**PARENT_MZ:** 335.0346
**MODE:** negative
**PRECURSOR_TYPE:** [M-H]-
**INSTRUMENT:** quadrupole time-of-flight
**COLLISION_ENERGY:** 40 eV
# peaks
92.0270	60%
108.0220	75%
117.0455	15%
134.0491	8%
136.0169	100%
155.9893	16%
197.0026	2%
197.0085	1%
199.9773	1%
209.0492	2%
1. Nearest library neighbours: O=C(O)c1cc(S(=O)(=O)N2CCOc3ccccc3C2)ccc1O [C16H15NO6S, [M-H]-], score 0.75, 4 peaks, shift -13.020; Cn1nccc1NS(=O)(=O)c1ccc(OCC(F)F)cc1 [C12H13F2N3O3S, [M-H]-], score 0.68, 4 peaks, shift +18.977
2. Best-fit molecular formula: C14H12N2O6S
3. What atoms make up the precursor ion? C14H11N2O6S-
4. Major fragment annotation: 136.0169 C7H4O3-, 134.0491 C7H6N2O-, 117.0455 C7H5N2-, 108.0220 C6H4O2-, 92.0270 C6H4O-
5. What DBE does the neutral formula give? 10
6. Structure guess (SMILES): C(=O)(O)c1cc(S(=O)(=O)Nc2ccccc2C(N)=O)ccc1O
